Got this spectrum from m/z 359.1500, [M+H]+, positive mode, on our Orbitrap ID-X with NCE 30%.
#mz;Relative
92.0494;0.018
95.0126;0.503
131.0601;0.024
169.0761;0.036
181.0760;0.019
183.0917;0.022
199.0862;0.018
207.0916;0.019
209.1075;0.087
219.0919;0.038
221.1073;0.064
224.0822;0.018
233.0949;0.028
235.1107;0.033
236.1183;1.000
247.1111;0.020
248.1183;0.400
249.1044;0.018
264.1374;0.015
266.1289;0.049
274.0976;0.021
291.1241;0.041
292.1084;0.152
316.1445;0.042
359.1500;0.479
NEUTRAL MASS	358.1430
CANDIDATE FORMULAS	C21H18N4O2 (-0.7 ppm), C12H20FN8O2P (-1.0 ppm), C16H19ClN8 (+1.7 ppm); 41 CHNOPSFCl formulas within 5 ppm
FORMULA	C21H18N4O2
GROUPS	amide, benzene ring, furan, pyrazole
SMILES	Cc1ccccc1-n1nc2c(c1-n1cccc1)CN(C(=O)c1ccco1)C2
